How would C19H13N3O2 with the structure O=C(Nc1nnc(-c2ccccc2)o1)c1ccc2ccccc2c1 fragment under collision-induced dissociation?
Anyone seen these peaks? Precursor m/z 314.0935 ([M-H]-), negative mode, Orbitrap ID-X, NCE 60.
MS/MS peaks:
HIGH [over 30%]: m/z 195.057
MID [5 to 30%]: m/z 41.998, 145.041
